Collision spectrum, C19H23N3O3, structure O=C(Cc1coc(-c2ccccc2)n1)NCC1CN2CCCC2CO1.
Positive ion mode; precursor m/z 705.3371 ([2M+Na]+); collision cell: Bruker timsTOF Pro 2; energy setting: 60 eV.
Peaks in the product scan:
Major (> 30 %) | 364.1643 [C19H23N3NaO3+]
Moderate (5–30 %) | 179.1164 [C8H16N2NaO+]
Minor (≤ 5 %) | 201.1045, 208.0414
Ion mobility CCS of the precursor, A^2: 268.3
